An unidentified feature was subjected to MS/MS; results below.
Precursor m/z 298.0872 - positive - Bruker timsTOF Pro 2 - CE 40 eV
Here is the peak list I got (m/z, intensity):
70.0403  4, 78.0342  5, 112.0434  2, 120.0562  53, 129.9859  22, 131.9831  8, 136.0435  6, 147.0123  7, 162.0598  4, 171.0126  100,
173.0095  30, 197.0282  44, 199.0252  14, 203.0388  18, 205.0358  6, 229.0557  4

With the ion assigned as [M+H]+, the free molecule has mass 298.0872 - 1.0073 = 297.0799.
Filtering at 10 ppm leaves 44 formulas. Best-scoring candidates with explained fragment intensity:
C9H16FN3O5S +1.5 ppm, 97%
C12H13ClFN5O +2.2 ppm, 98%
C11H13FN5O2P +2.8 ppm, 94%
C10H12FN7OS -3.0 ppm, 94%
C10H17F2N3OS2 +6.1 ppm, 97%
Top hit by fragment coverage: C12H13ClFN5O [+2.2 ppm, RDBE 8]
The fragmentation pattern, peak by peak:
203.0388 C8H9ClFN2O+, loss of C4H5N3
197.0282 C9H7ClFN2+, loss of C3H7N3O
171.0126 C7H5ClFN2+, loss of C5H9N3O
147.0123 C5H5ClFN2+, loss of C7H9N3O
136.0435 C7H5FN2+, loss of C5H9ClN3O
129.9859 C5H2ClFN+, loss of C7H12N4O
78.0342 C5H4N+, loss of C7H10ClFN4O
Cleaved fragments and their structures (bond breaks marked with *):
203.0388 *C(CN(*)c1ncc(Cl)cc1F)OC
197.0282 *C1CC(*)N(c2ncc(Cl)cc2F)C1
147.0123 *N(*)c1ncc(Cl)cc1F
129.9859 *c1ncc(Cl)cc1F
Compound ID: 5-chloro-3-fluoro-2-[(2S,4R)-4-methoxy-2-(1H-1,2,4-triazol-5-yl)pyrrolidin-1-yl]pyridine; molecular formula C12H13ClFN5O; SMILES c1nc(N2CC(OC)CC2c2ncn[nH]2)c(F)cc1Cl
